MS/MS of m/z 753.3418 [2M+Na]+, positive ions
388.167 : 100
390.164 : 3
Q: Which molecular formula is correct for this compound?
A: C18H27N3O3S
Q: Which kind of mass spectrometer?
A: Bruker timsTOF Pro 2
Q: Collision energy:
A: 40 eV
Q: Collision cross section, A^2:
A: 265.3
